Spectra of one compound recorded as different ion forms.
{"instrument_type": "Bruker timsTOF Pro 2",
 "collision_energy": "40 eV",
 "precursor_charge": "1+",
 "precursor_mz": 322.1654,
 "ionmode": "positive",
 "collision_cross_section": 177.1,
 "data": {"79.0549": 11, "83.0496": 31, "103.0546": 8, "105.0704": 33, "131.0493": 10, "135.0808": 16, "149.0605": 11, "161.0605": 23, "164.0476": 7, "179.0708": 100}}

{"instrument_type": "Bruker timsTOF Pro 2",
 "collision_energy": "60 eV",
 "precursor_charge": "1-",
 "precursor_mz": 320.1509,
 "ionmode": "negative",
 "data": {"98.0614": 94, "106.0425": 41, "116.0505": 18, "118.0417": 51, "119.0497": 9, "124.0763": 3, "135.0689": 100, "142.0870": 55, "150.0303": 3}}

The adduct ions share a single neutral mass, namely 321.1581 from 322.1654 as [M+H]+; 321.1582 from 320.1509 as [M-H]-.
1. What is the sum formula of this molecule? C17H23NO5
2. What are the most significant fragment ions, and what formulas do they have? from the [M+H]+ precursor, 179.0708 C10H11O3+; 161.0605 C10H9O2+; 135.0808 C9H11O+; 105.0704 C8H9+; 83.0496 C5H7O+
3. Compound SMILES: COc1cc(C(=O)O)ccc1CCNC(=O)C1CC(C)OC1C
